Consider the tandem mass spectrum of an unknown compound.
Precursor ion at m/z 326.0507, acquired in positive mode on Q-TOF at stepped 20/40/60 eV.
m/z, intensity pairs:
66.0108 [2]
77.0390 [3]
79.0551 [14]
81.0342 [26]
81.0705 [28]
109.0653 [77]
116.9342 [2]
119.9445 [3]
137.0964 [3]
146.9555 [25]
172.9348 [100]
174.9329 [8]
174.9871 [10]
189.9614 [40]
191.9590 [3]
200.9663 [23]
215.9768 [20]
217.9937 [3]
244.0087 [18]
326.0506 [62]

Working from [M+H]+: M = 326.0507 - 1.0073 = 325.0434 Da.
Elemental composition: C13H16BrN3O2, +2.6 ppm, RDBE 7.
Taking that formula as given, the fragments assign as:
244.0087 C8H11BrN3O+, loss of C5H6O
215.9768 C6H7BrN3O+, loss of C7H10O
200.9663 C6H6BrN2O+, loss of C7H11NO
189.9614 C4H5BrN3O+, loss of C9H12O
172.9348 C4H2BrN2O+, loss of C9H15NO
146.9555 C3H4BrN2+, loss of C10H13NO2
109.0653 C7H9O+, loss of C6H8BrN3O
81.0705 C6H9+, loss of C7H8BrN3O2
81.0342 C5H5O+, loss of C8H12BrN3O
Substructures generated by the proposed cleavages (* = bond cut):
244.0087 *C(C)NC(=O)c1c(Br)cnn1CC
215.9768 *NC(=O)c1c(Br)cnn1CC
200.9663 *C(=O)c1c(Br)cnn1CC
189.9614 *NC(=O)c1c(Br)cnn1*
All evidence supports C13H16BrN3O2 with the connectivity CCn1ncc(Br)c1C(=O)NC(C)Cc1ccco1.
